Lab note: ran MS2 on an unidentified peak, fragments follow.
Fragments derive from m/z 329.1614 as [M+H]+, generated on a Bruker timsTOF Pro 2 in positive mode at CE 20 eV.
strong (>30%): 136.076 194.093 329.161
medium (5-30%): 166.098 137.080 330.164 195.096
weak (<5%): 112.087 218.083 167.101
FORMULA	C17H20N4O3
SMILES	COc1ccc(N2CC(C(=O)Nc3c(C)n[nH]c3C)CC2=O)cc1
